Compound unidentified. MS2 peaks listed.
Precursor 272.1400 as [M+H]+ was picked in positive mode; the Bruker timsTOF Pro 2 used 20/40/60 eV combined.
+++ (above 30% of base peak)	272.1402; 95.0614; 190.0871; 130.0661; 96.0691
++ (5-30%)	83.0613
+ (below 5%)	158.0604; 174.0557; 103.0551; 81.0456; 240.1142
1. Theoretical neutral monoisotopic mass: 271.1321
2. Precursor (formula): C15H18N3O2+
3. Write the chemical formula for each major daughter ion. 190.0871 C11H12NO2+; 130.0661 C9H8N+; 96.0691 C5H8N2+; 95.0614 C5H7N2+; 83.0613 C4H7N2+
4. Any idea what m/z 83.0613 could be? C4H7N2+
5. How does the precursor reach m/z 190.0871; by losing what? C4H6N2
6. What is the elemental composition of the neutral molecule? C15H17N3O2
7. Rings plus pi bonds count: 9
8. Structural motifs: ester, methoxy, aniline nitrogen, benzene ring, imidazole
9. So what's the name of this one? methyl 1-[(1-methyl-1H-imidazol-5-yl)methyl]-2,3-dihydro-1H-indole-5-carboxylate
10. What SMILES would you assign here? COC(=O)c1ccc2c(c1)CCN2Cc1cncn1C
